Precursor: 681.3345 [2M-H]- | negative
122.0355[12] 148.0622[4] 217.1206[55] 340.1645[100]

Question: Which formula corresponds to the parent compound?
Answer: C15H19N9O
Question: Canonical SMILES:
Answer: [nH]1ccc(CNC(=O)N2CCN(c3ncnc4c3cnn4C)CC2)n1
Question: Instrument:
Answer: Bruker timsTOF Pro 2
Question: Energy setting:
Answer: stepped 20/40/60 eV
Question: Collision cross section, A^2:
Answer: 243.9
